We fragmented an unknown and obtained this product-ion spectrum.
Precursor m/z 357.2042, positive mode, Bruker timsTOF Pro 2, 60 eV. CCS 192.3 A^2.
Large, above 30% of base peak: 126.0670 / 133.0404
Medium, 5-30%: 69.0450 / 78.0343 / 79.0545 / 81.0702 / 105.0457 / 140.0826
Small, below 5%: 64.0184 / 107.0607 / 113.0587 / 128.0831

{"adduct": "[M+H]+", "formula": "C18H24N6O2", "smiles": "Cn1c(C#N)ccc1C(=O)NC1CCCCC1Cc1nn(C)c(=O)n1C"}
